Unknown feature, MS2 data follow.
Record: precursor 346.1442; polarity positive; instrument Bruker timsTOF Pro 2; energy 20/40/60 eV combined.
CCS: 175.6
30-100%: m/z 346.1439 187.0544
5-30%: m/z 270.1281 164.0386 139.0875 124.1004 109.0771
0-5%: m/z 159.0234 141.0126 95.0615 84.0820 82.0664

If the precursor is [M+H]+, then M = 346.1442 - 1.0073 = 345.1369 Da.
Taking C14H23N3O5S from the 62 candidates at 10 ppm (+3.1 ppm error, RDBE 5).
Which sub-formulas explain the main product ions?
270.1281 C12H20N3O2S+, loss of C2H4O3
187.0544 C7H11N2O2S+, loss of C7H13NO3
164.0386 C5H10NO3S+, loss of C9H14N2O2
124.1004 C7H12N2+, loss of C7H12NO5S
109.0771 C6H9N2+, loss of C8H15NO5S
The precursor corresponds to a C14H23N3O5S species with structure c1(C)nn(CC)c(C)c1S(=O)(=O)N1CCC(OCC(=O)O)CC1.
Alternative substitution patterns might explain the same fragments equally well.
